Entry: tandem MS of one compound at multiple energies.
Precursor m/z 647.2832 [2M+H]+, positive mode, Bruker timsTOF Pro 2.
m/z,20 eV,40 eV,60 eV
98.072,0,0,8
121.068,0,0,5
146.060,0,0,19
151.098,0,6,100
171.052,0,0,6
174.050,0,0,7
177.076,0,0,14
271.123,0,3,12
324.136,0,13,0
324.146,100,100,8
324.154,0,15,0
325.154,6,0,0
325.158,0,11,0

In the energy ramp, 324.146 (C17H18N5O2+) starts as the base peak and 151.098 (C7H11N4+) ends as it.
- Major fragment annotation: 324.146 C17H18N5O2+; 177.076 C8H9N4O+; 151.098 C7H11N4+; 146.060 C9H8NO+
- Predicted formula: C17H17N5O2
- SMILES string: Cc1cc(NC(=O)Cc2ccc3c(c2)NC(=O)C3)n(CCC#N)n1
